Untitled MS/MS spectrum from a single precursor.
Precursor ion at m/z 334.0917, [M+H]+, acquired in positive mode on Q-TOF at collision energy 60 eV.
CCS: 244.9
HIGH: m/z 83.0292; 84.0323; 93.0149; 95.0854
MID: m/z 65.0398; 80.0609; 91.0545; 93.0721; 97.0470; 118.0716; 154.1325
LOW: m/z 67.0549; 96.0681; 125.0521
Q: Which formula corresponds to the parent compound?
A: C14H17F2NO4S
Q: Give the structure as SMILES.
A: C(=O)(O)c1ccc(S(=O)(=O)NCC2CCCC(F)C2)c(F)c1
